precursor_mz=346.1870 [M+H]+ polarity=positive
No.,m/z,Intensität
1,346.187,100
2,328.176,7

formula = C17H23N5O3
fragments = 328.176 C17H22N5O2+
smiles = c1(N2CCCC(O)C2)cc(CNc2nc(OC)cc(OC)n2)ccn1
instrument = Orbitrap ID-X
collision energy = 20% (normalized)
